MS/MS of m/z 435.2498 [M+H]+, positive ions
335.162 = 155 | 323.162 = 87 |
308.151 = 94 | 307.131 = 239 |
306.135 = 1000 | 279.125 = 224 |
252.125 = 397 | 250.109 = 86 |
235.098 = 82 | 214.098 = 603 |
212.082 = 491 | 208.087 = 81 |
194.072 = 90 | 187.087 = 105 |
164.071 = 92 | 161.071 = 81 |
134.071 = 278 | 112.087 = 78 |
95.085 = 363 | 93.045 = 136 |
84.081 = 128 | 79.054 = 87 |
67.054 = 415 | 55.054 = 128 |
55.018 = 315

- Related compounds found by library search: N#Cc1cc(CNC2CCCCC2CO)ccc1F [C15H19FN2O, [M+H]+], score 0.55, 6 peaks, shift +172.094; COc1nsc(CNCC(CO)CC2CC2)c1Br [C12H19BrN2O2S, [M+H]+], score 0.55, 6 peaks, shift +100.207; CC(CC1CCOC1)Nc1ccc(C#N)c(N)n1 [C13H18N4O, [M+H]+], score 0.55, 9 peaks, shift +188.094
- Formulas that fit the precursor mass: C24H30N6O2 (-1.2 ppm), C17H36F2N2O8 (-3.3 ppm), C15H37F2N6O2PS (+4.8 ppm); 54 CHNOPSFCl formulas within 5 ppm
- Empirical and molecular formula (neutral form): C24H30N6O2
- What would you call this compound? CDK12-IN-E9
- Structural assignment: C(=O)(C=C)Nc1cccc(Nc2cc(N3CCCCC3CCO)nc3c(CC)cnn23)c1
- Instrument: Orbitrap ID-X
- Collision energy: NCE 60
